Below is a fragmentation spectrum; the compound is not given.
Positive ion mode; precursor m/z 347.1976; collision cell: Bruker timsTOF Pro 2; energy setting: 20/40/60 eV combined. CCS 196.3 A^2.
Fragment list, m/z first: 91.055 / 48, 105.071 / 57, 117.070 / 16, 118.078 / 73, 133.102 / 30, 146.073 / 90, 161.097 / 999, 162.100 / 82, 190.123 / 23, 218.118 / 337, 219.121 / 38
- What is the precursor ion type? [M+H]+
- What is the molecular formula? C19H26N2O4
- SMILES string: CC(C)(C)c1ccc(C(=O)NCC(=O)NC2C(=O)OCC2(C)C)cc1
